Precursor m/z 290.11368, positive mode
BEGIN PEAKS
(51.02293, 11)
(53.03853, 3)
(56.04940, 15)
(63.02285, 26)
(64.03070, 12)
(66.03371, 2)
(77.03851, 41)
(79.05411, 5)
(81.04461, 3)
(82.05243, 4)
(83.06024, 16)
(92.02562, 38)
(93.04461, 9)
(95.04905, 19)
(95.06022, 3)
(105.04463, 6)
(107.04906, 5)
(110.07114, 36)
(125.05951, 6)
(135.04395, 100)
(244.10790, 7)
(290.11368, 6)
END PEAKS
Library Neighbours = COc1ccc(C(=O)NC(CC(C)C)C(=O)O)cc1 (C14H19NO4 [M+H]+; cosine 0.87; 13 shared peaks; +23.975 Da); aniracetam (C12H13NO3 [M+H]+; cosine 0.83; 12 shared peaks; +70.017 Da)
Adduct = [M+H]+
Neutral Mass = 289.1063
Formula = C14H15N3O4
Fragments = 135.04395 C8H7O2+, 110.07114 C5H8N3+, 92.02562 C6H4O+, 77.03851 C6H5+, 63.02285 C5H3+
Diagnostic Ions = 135.04395 = methylenedioxybenzyl or methoxybenzoyl; 110.07114 = histidine immonium; 77.03851 = phenyl
Class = Carboxylic acids and derivatives / Amino acids, peptides, and analogues
Groups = carboxylic acid; amide; methoxy; benzene ring; imidazole
Smiles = COc1ccc(C(=O)NC(Cc2cnc[nH]2)C(=O)O)cc1
Name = 3-(1H-imidazol-4-yl)-2-[(4-methoxyphenyl)formamido]propanoic acid
Instrument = Orbitrap ID-X, MSn scans merged into one pseudo-MS2
Collision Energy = stepped or merged NCE 20/30/40/60
